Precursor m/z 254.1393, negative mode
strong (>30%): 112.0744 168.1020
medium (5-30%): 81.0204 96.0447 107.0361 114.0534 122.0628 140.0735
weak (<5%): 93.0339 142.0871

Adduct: [M-H]-
Neutral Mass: 255.1471
Candidate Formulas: C13H21NO4 (-1.9 ppm), C7H22N5O3P (+2.2 ppm), C14H22FNS (+3.4 ppm), C14H17N5 (-7.1 ppm), C9H17N7O2 (+8.6 ppm); 9 CHNOPSFCl formulas within 10 ppm
Formula: C13H21NO4
Fragments: 168.1020 C9H14NO2-, 142.0871 C7H12NO2-, 122.0628 C7H8NO-, 96.0447 C5H6NO-, 93.0339 C6H5O-
Smiles: C(=O)(O)C(C)CN(C(=O)C1CC1OCC)C1CC1
Instrument: Bruker timsTOF Pro 2
Collision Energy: 40 eV
Ccs: 182.7
